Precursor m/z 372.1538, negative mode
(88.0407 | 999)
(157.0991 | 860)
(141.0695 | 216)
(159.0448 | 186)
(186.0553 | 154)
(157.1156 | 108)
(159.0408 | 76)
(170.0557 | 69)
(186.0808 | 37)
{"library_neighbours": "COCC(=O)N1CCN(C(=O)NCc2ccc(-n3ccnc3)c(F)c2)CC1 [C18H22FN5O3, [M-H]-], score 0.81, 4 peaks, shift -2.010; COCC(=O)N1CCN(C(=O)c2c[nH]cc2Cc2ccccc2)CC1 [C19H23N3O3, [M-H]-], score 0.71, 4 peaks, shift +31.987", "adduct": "[M-H]-", "neutral_mass": "373.1613", "candidate_formulas": "C17H22F3N3O3 (-0.7 ppm), C17H25F2N3O2S (-6.6 ppm), C13H27NO11 (+7.1 ppm); 76 CHNOPSFCl formulas within 10 ppm", "formula": "C17H22F3N3O3", "fragments": "159.0408 C8H6F3-, 157.0991 C7H13N2O2-, 88.0407 C3H6NO2-", "smiles": "c1c(C(F)(F)F)ccc(CNC(=O)N2CCN(C(=O)COC)CC2)c1C", "name": "4-(2-methoxyacetyl)-N-{[2-methyl-4-(trifluoromethyl)phenyl]methyl}piperazine-1-carboxamide", "instrument": "Bruker timsTOF Pro 2", "collision_energy": "40 eV", "ccs": "191.4"}
